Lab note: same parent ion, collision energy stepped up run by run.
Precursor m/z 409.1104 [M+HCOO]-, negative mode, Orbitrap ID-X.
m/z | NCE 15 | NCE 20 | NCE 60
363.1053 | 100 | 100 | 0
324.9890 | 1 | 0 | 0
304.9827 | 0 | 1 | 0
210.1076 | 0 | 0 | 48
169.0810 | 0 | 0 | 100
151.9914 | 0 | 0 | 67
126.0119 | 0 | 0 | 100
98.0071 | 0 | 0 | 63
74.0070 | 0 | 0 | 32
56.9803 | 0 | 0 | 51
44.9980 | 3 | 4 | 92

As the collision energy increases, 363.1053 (C17H20ClN4OS-) gives way to 169.0810 (C8H13N2S-) as the dominant ion.
1. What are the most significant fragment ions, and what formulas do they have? 363.1053 C17H20ClN4OS-; 210.1076 C10H16N3S-; 169.0810 C8H13N2S-; 151.9914 C7H3ClNO-; 126.0119 C6H5ClN-; 98.0071 C4H4NS-
2. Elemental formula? C17H21ClN4OS
3. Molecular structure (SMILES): Cc1nc(CN2CCCN(C(=O)Nc3cccc(Cl)c3)CC2)cs1
